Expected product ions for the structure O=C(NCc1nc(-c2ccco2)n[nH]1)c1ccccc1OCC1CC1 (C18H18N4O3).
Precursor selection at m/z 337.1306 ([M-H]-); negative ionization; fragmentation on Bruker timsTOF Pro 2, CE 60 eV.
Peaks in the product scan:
peak_mz Relative assignment
90.034 3 C6H4N-
91.015 3
91.019 15 C6H3O-
92.014 3
93.035 100 C6H5O-
95.061 15
106.042 34 C5H4N3-
117.046 11
118.030 62 C7H4NO-
134.036 81 C6H4N3O-
136.041 34 C7H6NO2-
147.044 7 C9H7O2-
148.040 2 C8H6NO2-
159.031 5
160.089 2
161.047 64 C7H5N4O-
162.043 2
163.062 5 C7H7N4O-
190.088 4 C11H12NO2-
CCS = 182.2
